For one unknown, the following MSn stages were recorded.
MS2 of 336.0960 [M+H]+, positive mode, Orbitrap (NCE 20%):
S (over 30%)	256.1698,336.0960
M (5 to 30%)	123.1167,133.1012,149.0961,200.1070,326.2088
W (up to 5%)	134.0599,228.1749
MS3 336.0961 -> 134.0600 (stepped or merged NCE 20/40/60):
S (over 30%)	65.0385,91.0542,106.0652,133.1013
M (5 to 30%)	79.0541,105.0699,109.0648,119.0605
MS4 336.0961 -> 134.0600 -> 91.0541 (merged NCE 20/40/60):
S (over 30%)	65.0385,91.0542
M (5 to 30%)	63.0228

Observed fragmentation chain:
C17H23BrNO+ -(C9H15Br)-> C8H8NO+ -(CHNO)-> C7H7+
State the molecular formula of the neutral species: C17H22BrNO. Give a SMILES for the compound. BrC1C2(C)CCC1(C(=O)Nc1cccc(C)c1)C2(C)C.
